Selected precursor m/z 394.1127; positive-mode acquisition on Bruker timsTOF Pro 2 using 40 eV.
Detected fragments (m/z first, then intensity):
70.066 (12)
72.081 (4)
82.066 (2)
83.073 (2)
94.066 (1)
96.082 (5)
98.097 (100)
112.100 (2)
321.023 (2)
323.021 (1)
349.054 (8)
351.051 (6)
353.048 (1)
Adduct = [M+H]+
Formula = C16H25Cl2N3O2S
Smiles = CN(C)CCN(C1CCN(C)CC1)S(=O)(=O)c1ccc(Cl)c(Cl)c1
